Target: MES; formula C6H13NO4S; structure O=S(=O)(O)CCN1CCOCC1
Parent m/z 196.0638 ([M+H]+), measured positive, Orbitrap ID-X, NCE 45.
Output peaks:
100.0754(100) <C5H10NO+> | 70.0649(30) <C4H8N+> | 114.0911(23) <C6H12NO+> | 196.0640(18) <C6H14NO4S+> | 87.0676(7) <C4H9NO+> | 56.0493(7) <C3H6N+> | 45.0333(7) <C2H5O+> | 152.0375(6) <C4H10NO3S+>
